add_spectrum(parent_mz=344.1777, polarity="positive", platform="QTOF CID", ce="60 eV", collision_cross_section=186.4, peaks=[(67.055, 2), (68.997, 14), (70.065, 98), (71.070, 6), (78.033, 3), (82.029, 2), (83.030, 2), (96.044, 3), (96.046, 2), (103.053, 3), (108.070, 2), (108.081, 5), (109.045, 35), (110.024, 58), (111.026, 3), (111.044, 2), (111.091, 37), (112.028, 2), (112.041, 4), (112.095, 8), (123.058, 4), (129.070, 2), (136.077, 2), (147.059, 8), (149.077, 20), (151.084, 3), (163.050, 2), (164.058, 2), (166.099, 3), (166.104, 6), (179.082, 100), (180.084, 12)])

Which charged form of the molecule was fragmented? [M+H]+
Assign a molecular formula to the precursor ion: C19H23FN3O2+
Identify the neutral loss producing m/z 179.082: C10H12FN
Which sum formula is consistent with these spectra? C19H22FN3O2
Unsaturation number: 10
Compound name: 5-[3-(4-fluorophenyl)pyrrolidine-1-carbonyl]-6-methyl-2-(propan-2-yl)-3,4-dihydropyrimidin-4-one
Best-matching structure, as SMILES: Cc1nc(C(C)C)[nH]c(=O)c1C(=O)N1CCC(c2ccc(F)cc2)C1
